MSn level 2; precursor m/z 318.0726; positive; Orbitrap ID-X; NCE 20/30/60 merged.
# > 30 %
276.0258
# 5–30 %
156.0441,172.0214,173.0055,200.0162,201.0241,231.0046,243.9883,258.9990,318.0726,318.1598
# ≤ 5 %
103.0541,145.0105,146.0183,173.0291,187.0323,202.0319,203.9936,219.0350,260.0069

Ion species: [M+H]+
Neutral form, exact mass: 317.0657
What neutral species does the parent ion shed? C3H6 (propene) to 276.0258
Molecular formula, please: C15H15N3OS2
Rings/DBs: 10
Structure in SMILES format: CC(C)Sc1nc2sc(-c3ccccc3)cc2c(=O)n1N
